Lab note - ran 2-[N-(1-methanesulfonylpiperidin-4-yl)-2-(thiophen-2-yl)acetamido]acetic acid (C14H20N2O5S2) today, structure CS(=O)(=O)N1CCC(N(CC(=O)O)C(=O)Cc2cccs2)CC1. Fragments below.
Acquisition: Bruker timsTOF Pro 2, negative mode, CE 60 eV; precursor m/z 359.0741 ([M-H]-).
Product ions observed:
ProductMz: 63.9623 78.9734 78.9861 84.0831 93.9964 96.0042 120.0123 122.9904 157.0985 162.0615 235.0765
rel. int.: 8 7 32 4 21 4 6 10 100 3 7
label: [O2S-] [HNO2S-] [CH3O2S-] [C5H10N-] [CH4NO2S-] [C5H4S-] [C3H6NO2S-] [C6H3OS-] [C7H13N2O2-] - [C8H15N2O4S-]
